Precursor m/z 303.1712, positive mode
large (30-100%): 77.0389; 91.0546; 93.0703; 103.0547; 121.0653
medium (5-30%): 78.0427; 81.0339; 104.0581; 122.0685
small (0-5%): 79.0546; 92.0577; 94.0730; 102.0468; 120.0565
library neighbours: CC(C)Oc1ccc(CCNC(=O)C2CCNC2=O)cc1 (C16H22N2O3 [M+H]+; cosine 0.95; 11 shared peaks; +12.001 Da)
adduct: [M+H]+
neutral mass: 302.1630
formula: C17H22N2O3
fragments: 103.0547 C8H7+; 91.0546 C7H7+; 77.0389 C6H5+
smiles: CCOc1cccc(C(C)NC(=O)N(C)Cc2ccco2)c1
instrument: Bruker timsTOF Pro 2
collision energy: 60 eV
ccs: 172.6
